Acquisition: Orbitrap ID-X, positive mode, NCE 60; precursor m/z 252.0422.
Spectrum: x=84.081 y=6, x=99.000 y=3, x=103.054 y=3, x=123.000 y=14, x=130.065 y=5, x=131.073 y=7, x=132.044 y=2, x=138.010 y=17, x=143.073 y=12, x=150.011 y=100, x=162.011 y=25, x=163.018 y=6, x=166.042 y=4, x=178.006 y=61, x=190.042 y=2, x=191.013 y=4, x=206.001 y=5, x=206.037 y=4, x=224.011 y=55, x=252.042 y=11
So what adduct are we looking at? [M+H]+
What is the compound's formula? C12H10ClNO3
What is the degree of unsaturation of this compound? 8
Groups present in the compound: carboxylic acid, benzene ring, pyridine, aryl chloride
Proposed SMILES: CCn1cc(C(=O)O)c(=O)c2cc(Cl)ccc21
